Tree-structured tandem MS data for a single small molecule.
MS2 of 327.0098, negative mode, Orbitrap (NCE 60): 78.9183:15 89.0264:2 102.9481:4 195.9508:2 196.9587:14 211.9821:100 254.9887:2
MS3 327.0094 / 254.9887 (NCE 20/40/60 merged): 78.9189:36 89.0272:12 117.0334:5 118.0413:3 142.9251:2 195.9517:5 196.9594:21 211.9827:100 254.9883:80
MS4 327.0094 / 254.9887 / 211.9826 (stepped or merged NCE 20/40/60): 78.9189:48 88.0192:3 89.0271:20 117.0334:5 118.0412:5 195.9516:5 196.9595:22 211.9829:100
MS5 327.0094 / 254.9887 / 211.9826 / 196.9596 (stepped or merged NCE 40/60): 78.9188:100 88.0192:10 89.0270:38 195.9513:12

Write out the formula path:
C11H12BrN4O3-, minus C3H4O2 gives C8H8BrN4O-, minus CHNO gives C7H7BrN3-, minus CH3 gives C6H4BrN3-
What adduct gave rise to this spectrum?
[M-H]-
Predicted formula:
C11H13BrN4O3
State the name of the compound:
3-[3-bromo-4-oxo-2-(propan-2-yl)pyrazolo[1,5-d][1,2,4]triazin-5(4H)-yl]propanoic acid
Deduced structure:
CC(C)c1nn2cnn(CCC(=O)O)c(=O)c2c1Br
